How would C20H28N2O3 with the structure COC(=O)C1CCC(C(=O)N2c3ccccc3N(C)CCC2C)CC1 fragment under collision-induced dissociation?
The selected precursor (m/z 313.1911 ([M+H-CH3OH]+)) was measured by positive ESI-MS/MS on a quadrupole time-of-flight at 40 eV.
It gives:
69.0346(0.11)
81.0701(0.85)
133.0747(1.00)
159.0908(0.52)
207.1062(0.15)
CCS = 172.3
